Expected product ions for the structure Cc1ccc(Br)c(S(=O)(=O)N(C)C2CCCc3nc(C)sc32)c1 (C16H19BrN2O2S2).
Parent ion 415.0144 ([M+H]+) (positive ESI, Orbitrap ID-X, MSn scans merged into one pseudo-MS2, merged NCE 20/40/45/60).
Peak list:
{167.0638, 100}, {152.0529, 42}, {153.0482, 42}, {138.0246, 38}, {153.0604, 23}, {182.0873, 23}, {154.0559, 22}, {415.0144, 17}
